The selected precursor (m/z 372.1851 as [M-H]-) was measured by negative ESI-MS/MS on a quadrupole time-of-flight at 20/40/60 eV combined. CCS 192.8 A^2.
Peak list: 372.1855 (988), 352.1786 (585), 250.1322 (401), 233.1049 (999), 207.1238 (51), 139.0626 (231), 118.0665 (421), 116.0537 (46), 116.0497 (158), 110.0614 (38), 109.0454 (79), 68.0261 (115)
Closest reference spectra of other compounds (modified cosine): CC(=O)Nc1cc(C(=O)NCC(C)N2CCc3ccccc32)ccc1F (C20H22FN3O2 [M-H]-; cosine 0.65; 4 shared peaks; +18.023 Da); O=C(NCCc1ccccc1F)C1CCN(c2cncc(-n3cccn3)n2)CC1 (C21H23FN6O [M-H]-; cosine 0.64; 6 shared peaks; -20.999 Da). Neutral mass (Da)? 373.1914. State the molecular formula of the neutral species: C19H24FN5O2. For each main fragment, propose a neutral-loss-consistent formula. 352.1786 C19H22N5O2-, 233.1049 C11H13N4O2-, 118.0665 C8H8N-. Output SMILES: CC(C(=O)N1CCC(C(=O)NCCc2ccccc2F)CC1)n1cncn1.
